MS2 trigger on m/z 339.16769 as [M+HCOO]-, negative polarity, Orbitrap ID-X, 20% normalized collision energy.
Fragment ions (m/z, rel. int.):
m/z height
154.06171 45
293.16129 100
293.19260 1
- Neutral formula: C14H22N4O3
- Which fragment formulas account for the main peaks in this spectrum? 293.16129 C14H21N4O3-; 154.06171 C6H8N3O2-
- Resolved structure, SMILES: COC(=O)c1cc(NC(=O)NCC2(C(C)C)CC2)n(C)n1
